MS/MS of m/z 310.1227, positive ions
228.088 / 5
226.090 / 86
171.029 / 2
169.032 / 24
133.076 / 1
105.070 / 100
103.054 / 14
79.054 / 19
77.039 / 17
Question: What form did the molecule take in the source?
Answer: [M+H]+
Question: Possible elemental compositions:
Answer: C9H14F3N7O2 (-2.2 ppm), C14H19N3O3S (+2.3 ppm), C11H17F6NO2 (-3.0 ppm), C11H18ClF2N5O (-4.4 ppm), C9H17F2N7OS (-9.4 ppm); 36 CHNOPSFCl formulas within 10 ppm
Question: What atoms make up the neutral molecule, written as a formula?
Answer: C14H19N3O3S
Question: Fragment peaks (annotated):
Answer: 226.090 C11H16NO2S+; 169.032 C8H9O2S+; 105.070 C8H9+; 103.054 C8H7+; 77.039 C6H5+
Question: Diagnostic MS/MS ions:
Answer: 77.039 = phenyl
Question: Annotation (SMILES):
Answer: Cc1ccc(S(=O)(=O)N(C)C(C)c2nc(C)no2)c(C)c1
Question: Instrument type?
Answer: Bruker timsTOF Pro 2
Question: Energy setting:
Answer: 20/40/60 eV combined
Question: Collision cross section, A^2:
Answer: 166.4
